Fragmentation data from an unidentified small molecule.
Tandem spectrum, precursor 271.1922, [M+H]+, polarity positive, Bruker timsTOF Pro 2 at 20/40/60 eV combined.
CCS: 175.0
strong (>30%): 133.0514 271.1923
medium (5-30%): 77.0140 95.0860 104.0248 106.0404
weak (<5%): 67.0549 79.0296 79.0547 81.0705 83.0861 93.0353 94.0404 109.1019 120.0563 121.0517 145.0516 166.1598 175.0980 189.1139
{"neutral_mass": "270.1844", "formula": "C16H22N4", "rdbe": "8", "groups": "aniline nitrogen, nitrile, pyrrolidine", "smiles": "C1CCC(CCC2CCCC2)N1c1cnc(C#N)cn1"}
